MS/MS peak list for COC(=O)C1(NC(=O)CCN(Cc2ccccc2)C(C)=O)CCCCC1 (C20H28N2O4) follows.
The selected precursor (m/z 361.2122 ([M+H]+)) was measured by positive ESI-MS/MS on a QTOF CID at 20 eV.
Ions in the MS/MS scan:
strong (>30%): 204.102 [C12H14NO2+]
medium (5-30%): 162.092 [C10H12NO+] 301.192 [C18H25N2O2+] 329.187 [C19H25N2O3+]
weak (<5%): 91.055 [C7H7+] 120.081 [C8H10N+] 361.213 [C20H29N2O4+]
CCS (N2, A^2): 272.6
